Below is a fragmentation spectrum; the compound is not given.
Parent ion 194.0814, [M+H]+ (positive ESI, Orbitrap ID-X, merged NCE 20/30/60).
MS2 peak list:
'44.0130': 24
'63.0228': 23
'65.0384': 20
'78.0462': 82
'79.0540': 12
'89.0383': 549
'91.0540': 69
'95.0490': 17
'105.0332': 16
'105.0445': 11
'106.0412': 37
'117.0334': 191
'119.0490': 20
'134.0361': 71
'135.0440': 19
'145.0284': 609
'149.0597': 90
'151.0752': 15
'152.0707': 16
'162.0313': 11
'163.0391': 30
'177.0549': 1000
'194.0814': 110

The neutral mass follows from [M+H]+ as 194.0814 - 1.0073 = 193.0741 Da.
At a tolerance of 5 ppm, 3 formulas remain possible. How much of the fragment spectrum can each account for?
C10H11NO3 +1.2 ppm, 79%
C8H13F2NS +2.3 ppm, 39%
C7H12FNO4 -4.7 ppm, 1%
No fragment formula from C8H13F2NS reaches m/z 117.0334, yet C10H11NO3 explains it as C8H5O+.
Chosen: C10H11NO3. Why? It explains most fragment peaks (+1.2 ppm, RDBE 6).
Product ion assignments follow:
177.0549 C10H9O3+, loss of ammonia (H3N); feruloyl acylium
149.0597 C9H9O2+, loss of formamide (or NH3 + CO) (CH3NO)
145.0284 C9H5O2+, loss of CH7NO
134.0361 C8H6O2+, loss of C2H6NO
117.0334 C8H5O+, loss of C2H7NO2
89.0383 C7H5+, loss of C3H7NO3
78.0462 C6H6+, loss of C4H6NO3
Portions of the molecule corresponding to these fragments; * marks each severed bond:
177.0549 *C(=O)C=Cc1ccc(O)c(OC)c1
149.0597 *C=Cc1ccc(O)c(OC)c1
145.0284 *C(=O)C=Cc1ccc(O)c(*)c1
134.0361 *C=Cc1ccc(O)c(O*)c1
What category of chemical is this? Hydroxycinnamic acids and derivatives
Known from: Hypecoum imberbe
The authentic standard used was Ferulamide, C10H11NO3, SMILES COc1cc(C=CC(N)=O)ccc1O.
